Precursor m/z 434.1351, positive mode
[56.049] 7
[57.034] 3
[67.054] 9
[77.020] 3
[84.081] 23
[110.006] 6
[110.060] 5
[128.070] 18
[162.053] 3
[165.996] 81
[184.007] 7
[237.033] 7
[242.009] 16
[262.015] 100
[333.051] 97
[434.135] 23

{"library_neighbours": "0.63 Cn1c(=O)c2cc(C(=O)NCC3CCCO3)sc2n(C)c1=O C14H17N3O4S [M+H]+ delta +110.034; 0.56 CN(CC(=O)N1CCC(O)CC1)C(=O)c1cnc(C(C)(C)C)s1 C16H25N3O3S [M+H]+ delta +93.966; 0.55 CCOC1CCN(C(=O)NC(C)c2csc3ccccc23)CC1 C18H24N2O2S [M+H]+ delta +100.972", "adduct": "[M+H]+", "candidate_formulas": "C12H24FN5O9S (-0.1 ppm), C18H22F3N3O4S (-1.1 ppm), C21H21F2N3O3S (+1.5 ppm), C16H29Cl2NO8 (+1.9 ppm); 110 CHNOPSFCl formulas within 5 ppm", "formula": "C18H22F3N3O4S", "fragments": "333.051 C13H12F3N2O3S+, 262.015 C10H7F3NO2S+, 84.081 C5H10N+", "smiles": "CCn1c(=O)c2c(C)c(C(=O)N3CCC(O)CC3)sc2n(CCC(F)(F)F)c1=O", "instrument": "Orbitrap ID-X", "collision_energy": "stepped or merged NCE 20/30/60"}
